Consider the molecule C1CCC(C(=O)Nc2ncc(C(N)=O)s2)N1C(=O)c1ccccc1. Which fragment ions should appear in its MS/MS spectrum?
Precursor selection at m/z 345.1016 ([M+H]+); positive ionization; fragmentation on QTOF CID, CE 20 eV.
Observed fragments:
tall (above 30% of base peak): [174.0920 202.0872]
medium (5-30%): [105.0341]
Ion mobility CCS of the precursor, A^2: 182.5
